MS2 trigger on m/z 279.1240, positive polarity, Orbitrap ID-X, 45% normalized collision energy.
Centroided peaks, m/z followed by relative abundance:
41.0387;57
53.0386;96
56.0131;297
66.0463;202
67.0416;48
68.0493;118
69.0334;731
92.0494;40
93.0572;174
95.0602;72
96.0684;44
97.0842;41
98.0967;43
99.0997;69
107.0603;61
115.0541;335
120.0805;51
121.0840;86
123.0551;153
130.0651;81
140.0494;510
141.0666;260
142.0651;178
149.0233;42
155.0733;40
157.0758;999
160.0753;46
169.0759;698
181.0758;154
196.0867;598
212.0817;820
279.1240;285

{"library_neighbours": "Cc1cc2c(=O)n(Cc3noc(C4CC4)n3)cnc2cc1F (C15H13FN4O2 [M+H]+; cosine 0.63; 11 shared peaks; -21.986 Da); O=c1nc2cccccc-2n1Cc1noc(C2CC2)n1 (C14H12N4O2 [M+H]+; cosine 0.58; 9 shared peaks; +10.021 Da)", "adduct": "[M+H-H2O]+", "neutral_mass": "296.1273", "formula": "C16H16N4O2", "precursor_ion": "C16H15N4O+", "fragments": "169.0759 C11H9N2+; 157.0758 C10H9N2+; 142.0651 C10H8N+; 140.0494 C10H6N+; 123.0551 C6H7N2O+; 107.0603 C6H7N2+; 95.0602 C5H7N2+; 41.0387 C3H5+", "rdbe": "11", "smiles": "OC(c1ccccc1)c1cnn(Cc2noc(C3CC3)n2)c1"}
